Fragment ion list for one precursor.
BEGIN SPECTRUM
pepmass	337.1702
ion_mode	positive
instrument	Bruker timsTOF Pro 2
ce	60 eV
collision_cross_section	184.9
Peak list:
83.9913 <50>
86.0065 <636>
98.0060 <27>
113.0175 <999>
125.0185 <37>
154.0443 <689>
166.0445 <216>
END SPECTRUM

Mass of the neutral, [M+H]+ basis: 337.1702 - 1.0073 = 336.1629 Da
How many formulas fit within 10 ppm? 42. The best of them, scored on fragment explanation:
C16H24N4O2S +2.8 ppm, 100%
C11H25ClN8S +5.3 ppm, 100%
C11H22F2N8S -8.0 ppm, 100%
In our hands C16H24N4O2S and C11H25ClN8S covered the product ions equally; we went with C16H24N4O2S (+2.8 ppm, RDBE 7).
Identify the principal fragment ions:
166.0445 C7H8N3S+, loss of C9H17NO2
154.0443 C6H8N3S+, loss of C10H17NO2
Explained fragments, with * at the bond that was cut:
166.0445 *Cc1c(C)nc2sc(C)nn12
154.0443 *c1c(C)nc2sc(C)nn12
Note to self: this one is C1CC2(CCO1)CC(NCc1c(C)nc3sc(C)nn13)CCO2, C16H24N4O2S.
